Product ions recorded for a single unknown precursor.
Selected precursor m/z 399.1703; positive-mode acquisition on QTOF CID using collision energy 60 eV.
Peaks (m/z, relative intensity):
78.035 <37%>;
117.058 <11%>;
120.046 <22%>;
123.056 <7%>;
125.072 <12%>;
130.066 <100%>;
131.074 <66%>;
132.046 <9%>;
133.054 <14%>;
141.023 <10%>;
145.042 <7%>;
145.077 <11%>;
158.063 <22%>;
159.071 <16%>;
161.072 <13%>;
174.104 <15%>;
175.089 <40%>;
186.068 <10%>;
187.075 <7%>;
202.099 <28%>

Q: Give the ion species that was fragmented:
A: [M+H]+
Q: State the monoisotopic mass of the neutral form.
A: 398.1622
Q: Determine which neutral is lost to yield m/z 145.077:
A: C11H15ClN4O
Q: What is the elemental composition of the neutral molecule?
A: C20H23ClN6O
Q: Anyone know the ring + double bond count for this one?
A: 12
Q: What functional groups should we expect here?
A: tertiary amine; aniline nitrogen; pyridine; piperazine; pyrazole; aryl chloride
Q: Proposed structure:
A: Cc1nn(C)c(Oc2cccnc2)c1CN1CCN(c2ccncc2Cl)CC1
